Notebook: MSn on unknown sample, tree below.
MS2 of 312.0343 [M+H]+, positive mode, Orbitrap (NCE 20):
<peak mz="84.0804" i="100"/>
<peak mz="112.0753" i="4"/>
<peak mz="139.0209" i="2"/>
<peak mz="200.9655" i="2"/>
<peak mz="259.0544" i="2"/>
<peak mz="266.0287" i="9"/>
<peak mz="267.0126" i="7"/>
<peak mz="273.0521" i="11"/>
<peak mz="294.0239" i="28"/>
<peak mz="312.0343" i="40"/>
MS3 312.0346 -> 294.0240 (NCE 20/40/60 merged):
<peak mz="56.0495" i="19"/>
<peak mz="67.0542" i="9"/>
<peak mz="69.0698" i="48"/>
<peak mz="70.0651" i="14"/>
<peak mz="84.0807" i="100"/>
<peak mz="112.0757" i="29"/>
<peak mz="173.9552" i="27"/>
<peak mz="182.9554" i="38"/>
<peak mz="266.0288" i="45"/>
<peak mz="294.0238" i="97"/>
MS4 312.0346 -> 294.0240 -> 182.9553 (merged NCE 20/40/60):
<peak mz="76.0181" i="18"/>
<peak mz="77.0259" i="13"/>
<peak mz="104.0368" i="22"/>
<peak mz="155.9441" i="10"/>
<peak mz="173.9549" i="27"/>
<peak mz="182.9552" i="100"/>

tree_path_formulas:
C12H15BrN3O2+ -(H2O)-> C12H13BrN3O+ -(C6H9NO)-> C6H4BrN2+
Formula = C12H14BrN3O2
Smiles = O=C(NC1CCCCNC1=O)c1ccc(Br)cn1
